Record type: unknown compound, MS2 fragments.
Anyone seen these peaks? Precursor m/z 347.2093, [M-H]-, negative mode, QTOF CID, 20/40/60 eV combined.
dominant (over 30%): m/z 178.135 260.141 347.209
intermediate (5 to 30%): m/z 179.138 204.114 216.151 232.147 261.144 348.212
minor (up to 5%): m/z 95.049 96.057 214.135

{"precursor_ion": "C18H27N4O3-", "formula": "C18H28N4O3", "rdbe": "7", "groups": "amide, morpholine, pyrazole", "smiles": "O=C(CCC(=O)N1CCOCC1)Nc1cc(CC2CCCCC2)n[nH]1"}
